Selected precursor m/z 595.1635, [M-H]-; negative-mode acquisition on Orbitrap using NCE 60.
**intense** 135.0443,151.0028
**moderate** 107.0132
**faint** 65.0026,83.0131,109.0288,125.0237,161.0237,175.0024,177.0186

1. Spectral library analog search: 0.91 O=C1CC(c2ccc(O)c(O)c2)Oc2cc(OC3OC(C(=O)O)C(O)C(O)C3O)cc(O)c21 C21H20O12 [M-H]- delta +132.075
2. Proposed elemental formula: C27H32O15
3. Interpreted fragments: 151.0028 C7H3O4-; 135.0443 C8H7O2-; 107.0132 C6H3O2-
4. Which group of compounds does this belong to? Phenylpropanoids and polyketides / Flavonoids
5. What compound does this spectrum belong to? Neoeriocitrin
6. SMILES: CC1OC(OC2C(Oc3cc(O)c4c(c3)OC(c3ccc(O)c(O)c3)CC4=O)OC(CO)C(O)C2O)C(O)C(O)C1O
7. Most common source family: Rutaceae
